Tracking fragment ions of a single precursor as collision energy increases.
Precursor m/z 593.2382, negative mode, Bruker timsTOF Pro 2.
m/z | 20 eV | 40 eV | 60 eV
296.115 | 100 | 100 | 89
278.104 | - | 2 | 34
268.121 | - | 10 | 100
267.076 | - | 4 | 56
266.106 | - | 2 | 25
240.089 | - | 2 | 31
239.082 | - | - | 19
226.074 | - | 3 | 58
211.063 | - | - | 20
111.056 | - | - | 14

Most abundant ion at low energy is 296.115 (C15H14N5O2-); at high energy it is 268.121 (C14H14N5O-).
Adduct	[2M-H]-
Fragments	296.115 C15H14N5O2-, 278.104 C15H12N5O-, 268.121 C14H14N5O-, 266.106 C14H12N5O-, 240.089 C12H10N5O-, 226.074 C11H8N5O-, 211.063 C11H7N4O-
Formula	C15H15N5O2
Smiles	O=c1[nH]c(NC2(CO)CC2)nc2c1cnn2-c1ccccc1
